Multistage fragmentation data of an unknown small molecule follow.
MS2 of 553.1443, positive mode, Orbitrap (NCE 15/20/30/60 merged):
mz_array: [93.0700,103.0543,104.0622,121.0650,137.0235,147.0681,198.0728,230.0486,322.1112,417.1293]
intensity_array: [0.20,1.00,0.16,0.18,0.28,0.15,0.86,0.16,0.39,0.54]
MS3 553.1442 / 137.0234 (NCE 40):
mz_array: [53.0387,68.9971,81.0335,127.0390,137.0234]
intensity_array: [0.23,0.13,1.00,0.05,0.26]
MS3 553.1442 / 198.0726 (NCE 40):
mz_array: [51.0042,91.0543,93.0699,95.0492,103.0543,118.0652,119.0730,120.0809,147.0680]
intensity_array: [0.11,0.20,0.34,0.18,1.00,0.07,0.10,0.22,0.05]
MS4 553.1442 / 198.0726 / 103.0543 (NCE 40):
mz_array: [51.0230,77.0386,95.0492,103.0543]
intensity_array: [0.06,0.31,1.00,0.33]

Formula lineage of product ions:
C28H24ClF2N4O4+, minus C21H19ClF2N4O gives C7H5O3+
C28H24ClF2N4O4+, minus C18H14ClN3O3 gives C10H10F2NO+, minus C2H3F2NO gives C8H7+
ADDUCT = [M+H]+
FORMULA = C28H23ClF2N4O4
CLASS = Anilides
SMILES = Cc1cnc(Cl)nc1-c1ccc(N(Cc2ccc(CNC(=O)C(F)F)cc2)C(=O)c2ccc(O)cc2O)cc1
